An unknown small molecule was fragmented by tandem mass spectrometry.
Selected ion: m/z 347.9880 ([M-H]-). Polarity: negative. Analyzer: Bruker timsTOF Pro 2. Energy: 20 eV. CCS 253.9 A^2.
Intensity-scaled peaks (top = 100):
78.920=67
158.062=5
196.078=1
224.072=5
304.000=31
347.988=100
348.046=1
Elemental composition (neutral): C15H12BrNO4. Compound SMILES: O=C(O)C1Cc2ccccc2CN1C(=O)c1coc(Br)c1.
